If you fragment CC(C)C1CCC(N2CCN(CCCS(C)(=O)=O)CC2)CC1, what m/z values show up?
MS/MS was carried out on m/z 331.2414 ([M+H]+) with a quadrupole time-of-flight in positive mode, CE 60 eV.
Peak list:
69.0700 18
83.0854 12
85.0758 12
86.0964 16
99.0919 34
121.0321 100
127.1232 12
181.0051 12
CCS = 176.2
